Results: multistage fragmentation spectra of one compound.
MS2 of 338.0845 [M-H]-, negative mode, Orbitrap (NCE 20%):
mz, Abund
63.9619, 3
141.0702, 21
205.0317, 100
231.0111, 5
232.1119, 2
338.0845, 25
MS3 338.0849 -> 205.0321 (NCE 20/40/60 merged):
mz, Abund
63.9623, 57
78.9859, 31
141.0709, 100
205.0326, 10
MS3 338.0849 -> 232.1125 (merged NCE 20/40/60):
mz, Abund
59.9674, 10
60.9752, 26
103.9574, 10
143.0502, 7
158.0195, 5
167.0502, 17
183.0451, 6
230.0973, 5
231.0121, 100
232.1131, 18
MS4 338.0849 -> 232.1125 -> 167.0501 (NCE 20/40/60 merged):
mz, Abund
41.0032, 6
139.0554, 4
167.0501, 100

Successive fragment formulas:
C19H16NO3S- -(C8H7NO)-> C11H9O2S-
1. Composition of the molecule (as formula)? C19H17NO3S
2. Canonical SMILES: c12ccccc1cc(S(=O)(=O)CC(=O)Nc1cccc(C)c1)cc2
